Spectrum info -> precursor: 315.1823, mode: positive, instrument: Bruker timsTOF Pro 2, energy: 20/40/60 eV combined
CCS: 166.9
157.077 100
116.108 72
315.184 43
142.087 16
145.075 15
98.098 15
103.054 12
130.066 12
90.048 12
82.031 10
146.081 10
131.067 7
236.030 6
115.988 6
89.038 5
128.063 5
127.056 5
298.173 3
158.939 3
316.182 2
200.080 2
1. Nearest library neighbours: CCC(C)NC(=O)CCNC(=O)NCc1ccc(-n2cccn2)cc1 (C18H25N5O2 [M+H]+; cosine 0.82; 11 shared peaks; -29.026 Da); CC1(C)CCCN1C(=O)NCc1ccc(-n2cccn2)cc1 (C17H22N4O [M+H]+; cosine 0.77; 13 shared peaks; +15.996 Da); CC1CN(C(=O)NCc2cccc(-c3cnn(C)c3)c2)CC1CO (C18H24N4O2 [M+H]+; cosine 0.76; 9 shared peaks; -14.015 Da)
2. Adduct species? [M+H]+
3. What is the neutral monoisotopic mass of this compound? 314.1743
4. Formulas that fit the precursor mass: C14H23FN4O3 (-1.3 ppm), C8H24FN8O2P (+2.0 ppm), C17H22N4O2 (+2.4 ppm), C17H30OS2 (+3.9 ppm), C14H23F5N2 (-9.9 ppm); 28 CHNOPSFCl formulas within 10 ppm
5. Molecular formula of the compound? C17H22N4O2
6. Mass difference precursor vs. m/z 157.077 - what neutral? C7H14N2O2
7. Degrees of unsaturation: 9
8. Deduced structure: O=C(NCc1ccc(-n2cccn2)cc1)N1CCCC(CO)C1
